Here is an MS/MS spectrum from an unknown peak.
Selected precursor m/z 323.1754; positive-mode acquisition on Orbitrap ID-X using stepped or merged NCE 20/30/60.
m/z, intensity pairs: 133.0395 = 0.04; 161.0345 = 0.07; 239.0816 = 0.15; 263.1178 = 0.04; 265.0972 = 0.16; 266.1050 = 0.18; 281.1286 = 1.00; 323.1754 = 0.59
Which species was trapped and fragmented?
[M+H]+
Write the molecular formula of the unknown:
C20H22N2O2
Assigned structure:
CC(C)c1ccc(-c2nc(=O)n(C(C)C)c3ccc(O)cc23)cc1
